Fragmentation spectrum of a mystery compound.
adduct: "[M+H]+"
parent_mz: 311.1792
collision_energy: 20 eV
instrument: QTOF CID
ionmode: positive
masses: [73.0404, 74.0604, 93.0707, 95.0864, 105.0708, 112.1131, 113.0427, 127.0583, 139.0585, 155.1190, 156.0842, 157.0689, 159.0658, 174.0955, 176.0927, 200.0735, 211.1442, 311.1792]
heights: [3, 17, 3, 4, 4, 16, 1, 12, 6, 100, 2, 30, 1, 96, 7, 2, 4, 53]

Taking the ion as [M+H]+, the neutral mass is 311.1792 - 1.0073 = 310.1719 Da.
25 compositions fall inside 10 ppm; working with C16H26N2O2S (+1.4 ppm; RDBE 5).
My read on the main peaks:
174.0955 C8H16NOS+, loss of C8H11NO
157.0689 C8H13OS+, loss of C8H14N2O
155.1190 C8H15N2O+, loss of C8H12OS
139.0585 C8H11S+, loss of C8H16N2O2
127.0583 C7H11S+, loss of C9H16N2O2
112.1131 C7H14N+, loss of C9H13NO2S
74.0604 C3H8NO+, loss of C13H19NOS
So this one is 1-[(cyclohex-3-en-1-yl)methyl]-3-{6-oxa-2-thiaspiro[4.5]decan-9-yl}urea, C16H26N2O2S, with SMILES O=C(NCC1CC=CCC1)NC1CCOC2(CCSC2)C1.
